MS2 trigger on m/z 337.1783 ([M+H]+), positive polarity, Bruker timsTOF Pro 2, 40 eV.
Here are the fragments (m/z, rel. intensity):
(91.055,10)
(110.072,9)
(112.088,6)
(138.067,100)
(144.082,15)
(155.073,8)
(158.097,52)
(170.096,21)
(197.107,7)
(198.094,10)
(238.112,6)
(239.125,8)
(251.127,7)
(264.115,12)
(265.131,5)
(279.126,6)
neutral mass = 336.1699
precursor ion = C18H21N6O+
fragments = 138.067 C6H8N3O+; 112.088 C5H10N3+; 110.072 C5H8N3+; 91.055 C7H7+
formula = C18H20N6O
rdbe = 12
groups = amide; benzene ring; pyrazole
smiles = Cc1ccc(-n2nnc(C(=O)Nc3cc(C)nn3C)c2C2CC2)cc1
